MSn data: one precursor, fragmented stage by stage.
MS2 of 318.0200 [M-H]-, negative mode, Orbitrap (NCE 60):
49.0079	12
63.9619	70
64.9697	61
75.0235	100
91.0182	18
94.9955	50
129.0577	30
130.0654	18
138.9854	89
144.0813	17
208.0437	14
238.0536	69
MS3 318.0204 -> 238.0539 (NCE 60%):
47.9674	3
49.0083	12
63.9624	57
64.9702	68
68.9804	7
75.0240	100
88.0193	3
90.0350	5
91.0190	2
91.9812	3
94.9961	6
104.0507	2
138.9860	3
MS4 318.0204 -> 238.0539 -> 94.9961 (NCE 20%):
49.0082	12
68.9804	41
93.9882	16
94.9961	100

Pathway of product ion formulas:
C12H13ClNO5S- -(CHClO2)-> C11H12NO3S-
1. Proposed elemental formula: C12H14ClNO5S
2. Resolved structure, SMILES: CC1(CNS(=O)(=O)c2ccc(C(=O)O)c(Cl)c2)COC1
